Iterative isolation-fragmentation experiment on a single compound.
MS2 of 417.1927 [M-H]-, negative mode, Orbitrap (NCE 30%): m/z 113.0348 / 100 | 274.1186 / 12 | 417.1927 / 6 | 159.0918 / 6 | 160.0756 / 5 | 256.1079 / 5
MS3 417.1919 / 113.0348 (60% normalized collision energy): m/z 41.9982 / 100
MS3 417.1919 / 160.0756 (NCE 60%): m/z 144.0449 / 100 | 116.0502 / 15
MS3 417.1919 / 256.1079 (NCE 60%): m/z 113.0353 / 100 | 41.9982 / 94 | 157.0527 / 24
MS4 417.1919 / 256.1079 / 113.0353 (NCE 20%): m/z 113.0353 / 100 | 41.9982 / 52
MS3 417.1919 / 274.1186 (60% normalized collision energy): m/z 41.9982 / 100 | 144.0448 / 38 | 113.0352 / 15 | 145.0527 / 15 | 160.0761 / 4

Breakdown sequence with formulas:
C24H25N4O3-, minus C20H20N2O gives C4H5N2O2-
C24H25N4O3-, minus C10H11NO gives C14H14N3O2-, minus C10H9N gives C4H5N2O2-
C24H25N4O3-, minus C10H9N gives C14H16N3O3-
Formula: C24H26N4O3
Smiles: COc1ccc2c(c1)cc(C(=O)NC(C)C(=O)NCCc1c[nH]c3ccccc13)n2C
